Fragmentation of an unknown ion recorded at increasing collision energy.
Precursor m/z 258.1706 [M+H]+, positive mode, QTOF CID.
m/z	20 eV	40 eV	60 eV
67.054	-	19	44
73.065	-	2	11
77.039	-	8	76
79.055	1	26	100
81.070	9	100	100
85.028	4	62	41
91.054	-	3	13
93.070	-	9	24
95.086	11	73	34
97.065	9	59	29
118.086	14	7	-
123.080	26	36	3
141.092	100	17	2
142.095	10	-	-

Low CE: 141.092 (C8H13O2+) most intense. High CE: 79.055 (C6H7+) most intense.
- Assign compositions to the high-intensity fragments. 141.092 C8H13O2+; 123.080 C8H11O+; 118.086 C5H12NO2+; 97.065 C6H9O+; 95.086 C7H11+; 93.070 C7H9+; 91.054 C7H7+; 85.028 C4H5O2+
- Write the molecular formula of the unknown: C13H23NO4
- Proposed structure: O(C)C(=O)C(C)(C)NC(=O)CCC1CCCCO1
